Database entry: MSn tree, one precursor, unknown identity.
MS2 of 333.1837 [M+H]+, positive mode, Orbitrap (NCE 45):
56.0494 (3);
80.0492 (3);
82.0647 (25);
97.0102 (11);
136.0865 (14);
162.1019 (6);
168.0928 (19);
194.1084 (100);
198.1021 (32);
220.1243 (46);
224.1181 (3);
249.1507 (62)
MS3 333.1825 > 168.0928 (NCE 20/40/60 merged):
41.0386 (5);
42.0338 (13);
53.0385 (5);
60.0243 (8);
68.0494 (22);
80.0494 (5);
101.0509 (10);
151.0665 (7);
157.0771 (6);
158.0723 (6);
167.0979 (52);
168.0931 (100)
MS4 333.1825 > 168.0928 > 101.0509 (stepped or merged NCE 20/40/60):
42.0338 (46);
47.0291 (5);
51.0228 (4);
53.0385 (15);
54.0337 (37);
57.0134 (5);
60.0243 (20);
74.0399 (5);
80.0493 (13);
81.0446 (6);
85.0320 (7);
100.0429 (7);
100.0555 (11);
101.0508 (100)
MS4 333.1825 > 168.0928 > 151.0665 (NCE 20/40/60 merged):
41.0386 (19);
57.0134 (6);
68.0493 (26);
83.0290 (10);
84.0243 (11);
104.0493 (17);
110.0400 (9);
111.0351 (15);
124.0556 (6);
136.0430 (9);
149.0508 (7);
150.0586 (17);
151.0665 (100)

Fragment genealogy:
C16H22FN6O+ -(C8H11N3O)-> C8H11FN3+ -(H3N)-> C8H8FN2+
FORMULA	C16H21FN6O
SMILES	Cc1nnc(CN2CCN(c3nc(C4CC4)nc(C)c3F)CC2)o1
NAME	2-cyclopropyl-5-fluoro-4-methyl-6-{4-[(5-methyl-1,3,4-oxadiazol-2-yl)methyl]piperazin-1-yl}pyrimidine
